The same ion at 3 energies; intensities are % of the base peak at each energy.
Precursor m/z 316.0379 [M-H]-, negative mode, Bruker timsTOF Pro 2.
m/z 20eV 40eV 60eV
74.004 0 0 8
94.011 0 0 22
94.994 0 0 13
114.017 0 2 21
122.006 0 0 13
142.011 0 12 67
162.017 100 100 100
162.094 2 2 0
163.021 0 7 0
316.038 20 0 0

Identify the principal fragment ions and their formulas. 162.017 C6H3F3NO-, 142.011 C6H2F2NO-, 114.017 C5H2F2N-. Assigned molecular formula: C12H10F3N3O2S. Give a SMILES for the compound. CC(=O)Nc1nc(Cn2cccc(C(F)(F)F)c2=O)cs1.
